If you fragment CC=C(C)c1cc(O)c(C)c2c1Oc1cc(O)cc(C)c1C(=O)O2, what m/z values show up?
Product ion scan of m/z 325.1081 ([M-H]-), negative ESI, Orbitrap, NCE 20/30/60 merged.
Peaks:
abundant (over 30%): 325.106 / 281.117 / 269.081
less abundant (5 to 30%): 266.094 / 265.086 / 223.076 / 123.045 / 225.055 / 251.070
low abundance (up to 5%): 241.086 / 105.034 / 257.117
